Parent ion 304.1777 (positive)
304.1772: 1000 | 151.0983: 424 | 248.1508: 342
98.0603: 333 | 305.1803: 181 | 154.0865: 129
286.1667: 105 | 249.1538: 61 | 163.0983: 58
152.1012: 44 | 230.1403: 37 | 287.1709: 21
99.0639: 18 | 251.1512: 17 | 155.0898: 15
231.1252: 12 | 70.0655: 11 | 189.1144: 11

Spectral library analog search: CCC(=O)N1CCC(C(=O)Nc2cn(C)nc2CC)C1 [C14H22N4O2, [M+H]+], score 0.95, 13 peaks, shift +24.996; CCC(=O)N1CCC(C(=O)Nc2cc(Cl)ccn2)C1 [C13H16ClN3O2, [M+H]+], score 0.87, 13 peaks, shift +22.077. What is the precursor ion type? [M+H]+. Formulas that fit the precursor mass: C10H24F3N5S (-0.1 ppm), C15H21N5O2 (+3.0 ppm), C12H25ClF3N3 (+5.0 ppm), C10H19F2N9 (-9.0 ppm); 15 CHNOPSFCl formulas within 10 ppm. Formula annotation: C15H21N5O2. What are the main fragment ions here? 248.1508 C12H18N5O+; 151.0983 C7H11N4+; 98.0603 C5H8NO+. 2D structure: CCC(=O)N1CCC(C(=O)Nc2cc(C)n(CCC#N)n2)C1. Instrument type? Bruker timsTOF Pro 2. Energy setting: 20 eV. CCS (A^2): 168.2.
